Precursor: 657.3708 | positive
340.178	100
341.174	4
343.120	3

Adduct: [2M+Na]+
Formula: C18H24FN3O
Groups: tertiary amine, benzene ring, aryl fluoride
Smiles: CC(c1ccccc1F)N(Cc1nnc(C(C)(C)C)o1)C1CC1
Instrument: Bruker timsTOF Pro 2
Collision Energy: 20 eV
Ccs: 247.8
